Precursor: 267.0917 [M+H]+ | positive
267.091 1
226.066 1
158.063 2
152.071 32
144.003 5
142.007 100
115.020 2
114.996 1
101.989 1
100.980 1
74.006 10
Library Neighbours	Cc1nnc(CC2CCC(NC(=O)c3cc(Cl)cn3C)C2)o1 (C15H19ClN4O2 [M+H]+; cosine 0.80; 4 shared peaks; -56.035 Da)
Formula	C11H14N4O2S
Fragments	152.071 C8H10NO2+, 142.007 C4H4N3OS+
Rdbe	7
Groups	amide
Smiles	Cc1nsc(NC(=O)c2cc(C(C)(C)C)on2)n1
Instrument	Bruker timsTOF Pro 2
Collision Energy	40 eV
Ccs	163.4
